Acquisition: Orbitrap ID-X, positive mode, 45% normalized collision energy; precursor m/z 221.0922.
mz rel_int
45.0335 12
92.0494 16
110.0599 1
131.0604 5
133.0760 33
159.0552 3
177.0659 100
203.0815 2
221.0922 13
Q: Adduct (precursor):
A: [M+H]+
Q: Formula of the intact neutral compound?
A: C11H12N2O3
Q: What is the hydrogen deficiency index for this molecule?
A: 7
Q: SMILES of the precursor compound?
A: C(CO)n1c(C)nc2cc(C(=O)O)ccc21
